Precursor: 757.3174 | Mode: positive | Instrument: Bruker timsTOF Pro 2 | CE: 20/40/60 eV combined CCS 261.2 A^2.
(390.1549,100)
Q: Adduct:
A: [2M+Na]+
Q: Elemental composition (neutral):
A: C19H21N5O3
